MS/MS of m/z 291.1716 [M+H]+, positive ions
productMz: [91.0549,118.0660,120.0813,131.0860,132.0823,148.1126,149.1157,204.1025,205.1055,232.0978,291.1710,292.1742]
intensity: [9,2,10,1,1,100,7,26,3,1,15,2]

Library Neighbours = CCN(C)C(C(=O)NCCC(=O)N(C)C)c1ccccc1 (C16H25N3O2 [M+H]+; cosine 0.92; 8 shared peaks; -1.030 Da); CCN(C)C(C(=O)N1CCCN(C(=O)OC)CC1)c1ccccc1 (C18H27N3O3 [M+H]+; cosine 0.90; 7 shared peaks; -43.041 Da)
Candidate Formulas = C9H22N8OS (+2.1 ppm), C16H22N2O3 (+4.4 ppm), C13H26N2O3S (-7.2 ppm), C11H23ClN6O (+7.4 ppm); 16 CHNOPSFCl formulas within 10 ppm
Formula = C16H22N2O3
Fragments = 204.1025 C12H14NO2+; 148.1126 C10H14N+; 120.0813 C8H10N+; 91.0549 C7H7+
Smiles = CCN(C)C(C(=O)N1CCC(C(=O)O)C1)c1ccccc1
Instrument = Bruker timsTOF Pro 2
Collision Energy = stepped 20/40/60 eV
Ccs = 166.2
